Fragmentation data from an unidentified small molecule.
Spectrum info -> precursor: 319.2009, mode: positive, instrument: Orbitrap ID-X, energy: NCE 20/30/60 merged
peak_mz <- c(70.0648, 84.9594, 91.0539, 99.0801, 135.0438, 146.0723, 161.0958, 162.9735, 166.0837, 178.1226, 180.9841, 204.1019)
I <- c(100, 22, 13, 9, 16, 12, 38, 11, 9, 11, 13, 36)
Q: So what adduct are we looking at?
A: [M+H]+
Q: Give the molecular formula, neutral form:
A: C18H26N2O3
Q: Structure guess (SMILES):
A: C1CC(c2ccc(OC)cc2)N(C(=O)NCC2CCOCC2)C1
